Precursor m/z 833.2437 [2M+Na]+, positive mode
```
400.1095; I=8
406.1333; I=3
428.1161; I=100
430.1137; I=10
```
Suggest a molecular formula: C21H19N5O2S. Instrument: Bruker timsTOF Pro 2. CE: 20 eV. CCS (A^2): 286.7.
